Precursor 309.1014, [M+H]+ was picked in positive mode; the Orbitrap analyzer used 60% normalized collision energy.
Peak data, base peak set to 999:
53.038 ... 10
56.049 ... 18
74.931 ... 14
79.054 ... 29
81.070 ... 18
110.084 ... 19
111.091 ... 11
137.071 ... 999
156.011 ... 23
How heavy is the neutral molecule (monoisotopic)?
308.0943
Formula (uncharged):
C13H16N4O3S
Precursor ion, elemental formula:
C13H17N4O3S+
MS2 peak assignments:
137.071 C7H9N2O+
Assigned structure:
Cc1nn(C)c(C)c1C(=O)NCCc1nc(C(=O)O)cs1
